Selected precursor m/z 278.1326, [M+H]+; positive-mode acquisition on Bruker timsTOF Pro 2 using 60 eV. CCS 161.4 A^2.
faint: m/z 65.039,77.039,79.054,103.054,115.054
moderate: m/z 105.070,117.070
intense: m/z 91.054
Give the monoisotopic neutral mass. 277.1249. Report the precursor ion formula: C14H20N3OS+. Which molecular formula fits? C14H19N3OS. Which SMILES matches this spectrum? Cc1nnc(CN(C)C(CO)Cc2ccccc2)s1.
